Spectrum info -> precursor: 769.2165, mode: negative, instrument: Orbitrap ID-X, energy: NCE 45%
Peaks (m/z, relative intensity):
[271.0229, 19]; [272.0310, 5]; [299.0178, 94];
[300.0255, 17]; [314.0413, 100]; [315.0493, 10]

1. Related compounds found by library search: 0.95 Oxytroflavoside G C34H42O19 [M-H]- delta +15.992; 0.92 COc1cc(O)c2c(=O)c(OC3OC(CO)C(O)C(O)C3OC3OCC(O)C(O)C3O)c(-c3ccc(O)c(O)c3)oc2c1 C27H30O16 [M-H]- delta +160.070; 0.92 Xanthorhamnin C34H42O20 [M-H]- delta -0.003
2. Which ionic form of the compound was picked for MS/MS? [M-H]-
3. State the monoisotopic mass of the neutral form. 770.2269
4. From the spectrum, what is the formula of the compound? C34H42O20
5. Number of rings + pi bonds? 14
6. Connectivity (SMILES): COc1c(O)cc2oc(-c3ccc(O)cc3)c(OC3OC(COC4OC(C)C(O)C(O)C4O)C(O)C(O)C3OC3OC(C)C(O)C(O)C3O)c(=O)c2c1O
